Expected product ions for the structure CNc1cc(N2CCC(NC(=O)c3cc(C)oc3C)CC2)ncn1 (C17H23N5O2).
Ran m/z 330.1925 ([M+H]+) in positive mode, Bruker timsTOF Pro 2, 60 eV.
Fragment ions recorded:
191.1300 0.06 (C10H15N4+),
163.0982 0.05 (C8H11N4+),
151.0983 0.02 (C7H11N4+),
149.0843 0.02,
137.0827 0.73 (C6H9N4+),
135.0677 0.02 (C6H7N4+),
124.0757 0.04 (C7H10NO+),
123.0445 1.00 (C7H7O2+),
110.0716 0.04 (C5H8N3+),
109.0640 0.03,
97.0643 0.03 (C6H9O+),
95.0498 0.06 (C6H7O+),
93.0456 0.04 (C5H5N2+)
